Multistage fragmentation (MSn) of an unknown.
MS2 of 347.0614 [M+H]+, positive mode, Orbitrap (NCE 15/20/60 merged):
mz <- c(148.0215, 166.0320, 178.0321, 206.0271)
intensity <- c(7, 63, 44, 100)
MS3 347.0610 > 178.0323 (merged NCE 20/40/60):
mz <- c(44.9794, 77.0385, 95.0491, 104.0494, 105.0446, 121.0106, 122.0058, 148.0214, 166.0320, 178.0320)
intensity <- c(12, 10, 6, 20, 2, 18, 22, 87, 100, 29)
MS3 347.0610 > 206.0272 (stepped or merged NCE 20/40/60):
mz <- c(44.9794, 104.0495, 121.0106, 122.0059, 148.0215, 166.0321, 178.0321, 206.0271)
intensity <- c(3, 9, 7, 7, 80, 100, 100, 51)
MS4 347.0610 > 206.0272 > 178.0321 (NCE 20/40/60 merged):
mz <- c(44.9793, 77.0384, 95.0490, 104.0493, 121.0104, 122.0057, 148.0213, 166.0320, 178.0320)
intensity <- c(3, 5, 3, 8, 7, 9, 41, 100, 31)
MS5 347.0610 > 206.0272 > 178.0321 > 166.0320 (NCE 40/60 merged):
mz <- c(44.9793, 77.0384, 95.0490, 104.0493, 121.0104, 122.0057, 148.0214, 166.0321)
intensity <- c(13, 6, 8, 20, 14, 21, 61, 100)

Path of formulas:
C17H16ClN2O2S+ -(C8H8ClNO)-> C9H8NOS+
C17H16ClN2O2S+ -(C7H8ClN)-> C10H8NO2S+ -(CO)-> C9H8NOS+ -(C)-> C8H8NOS+
formula: C17H15ClN2O2S
smiles: Cc1cc2c(=O)n(CC(=O)Nc3cc(Cl)ccc3C)ccc2s1
